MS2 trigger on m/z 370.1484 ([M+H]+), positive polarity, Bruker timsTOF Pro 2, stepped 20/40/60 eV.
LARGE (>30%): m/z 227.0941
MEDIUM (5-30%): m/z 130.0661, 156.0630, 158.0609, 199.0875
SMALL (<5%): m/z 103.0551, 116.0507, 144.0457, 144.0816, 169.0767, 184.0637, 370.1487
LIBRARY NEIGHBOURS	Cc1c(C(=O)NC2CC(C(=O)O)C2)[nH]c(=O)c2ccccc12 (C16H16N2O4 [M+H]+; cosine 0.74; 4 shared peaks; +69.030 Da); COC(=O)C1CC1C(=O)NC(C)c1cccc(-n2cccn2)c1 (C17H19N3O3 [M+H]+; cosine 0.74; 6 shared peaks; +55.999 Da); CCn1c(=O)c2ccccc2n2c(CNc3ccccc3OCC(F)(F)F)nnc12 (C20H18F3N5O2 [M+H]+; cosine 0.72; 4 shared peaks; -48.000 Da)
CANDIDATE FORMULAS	C19H17F2N5O (+2.7 ppm), C11H21F6N5S (-2.9 ppm), C10H24Cl2F3N7 (-3.0 ppm), C15H23ClF3N3O2 (-5.3 ppm), C10H21ClFN9O3 (-7.8 ppm); 79 CHNOPSFCl formulas within 10 ppm
FORMULA	C19H17F2N5O
FRAGMENTS	227.0941 C12H11N4O+, 156.0630 C8H8F2N+
SMILES	Cc1ccc2c(c1)c(=O)n(C)c1nnc(CN(C)c3c(F)cccc3F)n21
